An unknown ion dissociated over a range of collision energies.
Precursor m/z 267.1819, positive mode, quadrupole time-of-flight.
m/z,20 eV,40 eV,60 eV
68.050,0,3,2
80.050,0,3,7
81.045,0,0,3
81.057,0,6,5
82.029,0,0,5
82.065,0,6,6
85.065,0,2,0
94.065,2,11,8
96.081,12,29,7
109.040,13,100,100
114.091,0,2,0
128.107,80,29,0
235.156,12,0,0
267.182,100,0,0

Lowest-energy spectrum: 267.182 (C13H23N4O2+) on top. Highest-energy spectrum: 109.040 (C5H5N2O+) on top.
1. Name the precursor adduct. [M+H]+
2. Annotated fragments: 235.156 C12H19N4O+; 128.107 C7H14NO+; 109.040 C5H5N2O+; 96.081 C6H10N+; 94.065 C6H8N+
3. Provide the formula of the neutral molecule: C13H22N4O2
4. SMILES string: CN1CC(OC)CC1CN(C)C(=O)c1cnn(C)c1
